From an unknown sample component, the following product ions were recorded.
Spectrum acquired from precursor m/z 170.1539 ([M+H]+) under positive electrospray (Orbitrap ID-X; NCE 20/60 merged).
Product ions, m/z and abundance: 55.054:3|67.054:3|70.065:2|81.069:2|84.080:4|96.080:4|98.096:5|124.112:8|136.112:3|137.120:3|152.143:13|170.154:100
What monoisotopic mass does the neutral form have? 169.1467. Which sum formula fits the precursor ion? C10H20NO+. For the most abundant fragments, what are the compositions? 152.143 C10H18N+; 124.112 C8H14N+; 98.096 C6H12N+; 96.080 C6H10N+; 84.080 C5H10N+. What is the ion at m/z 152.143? C10H18N+. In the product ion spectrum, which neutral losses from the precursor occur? H2O (water) to 152.143. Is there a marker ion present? 84.080 = tetrahydropyridinium (piperidine type). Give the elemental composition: C10H19NO. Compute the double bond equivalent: 2. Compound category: Alkaloids and derivatives / Lupin alkaloids. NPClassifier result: Alkaloids; Lysine alkaloids; Quinolizidine alkaloids. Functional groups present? alcohol, tertiary amine, piperidine. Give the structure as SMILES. OCC1CCCN2CCCCC12. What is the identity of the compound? Lupinine.
